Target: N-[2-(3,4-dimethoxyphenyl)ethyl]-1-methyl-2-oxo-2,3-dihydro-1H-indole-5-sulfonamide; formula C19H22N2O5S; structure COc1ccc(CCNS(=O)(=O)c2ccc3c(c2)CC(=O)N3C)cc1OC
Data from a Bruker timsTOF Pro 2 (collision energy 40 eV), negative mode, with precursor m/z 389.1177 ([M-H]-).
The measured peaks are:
big peaks: 145.0535 [C9H7NO-] | mid-size peaks: 122.0375 [C7H6O2-],137.0607 [C8H9O2-],159.0687,209.0157,210.0222 [C9H8NO3S-],225.0346,239.0500
